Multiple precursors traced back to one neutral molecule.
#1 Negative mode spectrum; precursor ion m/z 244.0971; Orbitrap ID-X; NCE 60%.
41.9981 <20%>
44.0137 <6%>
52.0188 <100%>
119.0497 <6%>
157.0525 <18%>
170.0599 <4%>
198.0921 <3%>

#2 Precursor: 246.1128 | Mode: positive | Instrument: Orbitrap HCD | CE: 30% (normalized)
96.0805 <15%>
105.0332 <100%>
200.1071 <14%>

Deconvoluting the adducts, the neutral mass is 245.1044 from 244.0971 as [M-H]-; 245.1055 from 246.1128 as [M+H]+.
What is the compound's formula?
C14H15NO3
Exercise: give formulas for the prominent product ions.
from the [M+H]+ precursor, 200.1071 C13H14NO+, 105.0332 C7H5O+, 96.0805 C6H10N+
Any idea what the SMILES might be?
O=C(O)C1C2CCC(C2)N1C(=O)c1ccccc1
